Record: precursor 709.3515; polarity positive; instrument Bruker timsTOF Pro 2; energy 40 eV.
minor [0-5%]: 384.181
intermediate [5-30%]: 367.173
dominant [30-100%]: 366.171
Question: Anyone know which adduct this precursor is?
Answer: [2M+Na]+
Question: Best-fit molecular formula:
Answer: C18H22FN5O
